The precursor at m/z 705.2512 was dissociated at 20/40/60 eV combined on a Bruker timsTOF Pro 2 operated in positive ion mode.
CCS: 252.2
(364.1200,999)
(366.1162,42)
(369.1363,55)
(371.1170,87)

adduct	[2M+Na]+
formula	C17H19N5OS
